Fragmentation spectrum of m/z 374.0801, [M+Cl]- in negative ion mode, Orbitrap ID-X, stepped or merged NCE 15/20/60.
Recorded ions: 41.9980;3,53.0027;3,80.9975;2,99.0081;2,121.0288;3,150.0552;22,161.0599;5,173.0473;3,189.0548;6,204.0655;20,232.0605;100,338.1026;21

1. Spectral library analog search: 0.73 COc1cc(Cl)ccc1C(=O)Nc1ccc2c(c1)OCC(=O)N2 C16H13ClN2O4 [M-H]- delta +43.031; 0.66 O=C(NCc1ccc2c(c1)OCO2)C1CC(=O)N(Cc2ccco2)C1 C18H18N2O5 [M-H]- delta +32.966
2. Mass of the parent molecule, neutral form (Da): 339.1107
3. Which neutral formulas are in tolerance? C19H17NO5 (+0.1 ppm), C20H21NS2 (-2.5 ppm), C12H14F5N5O (-3.4 ppm); 35 CHNOPSFCl formulas within 5 ppm
4. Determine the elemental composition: C19H17NO5
5. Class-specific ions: 41.9980 = cyanate
6. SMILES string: COC(=O)c1ccc(NC(=O)C2CC(=O)OC2c2ccccc2)cc1
7. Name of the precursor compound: methyl 4-[(5-oxo-2-phenyloxolane-3-carbonyl)amino]benzoate
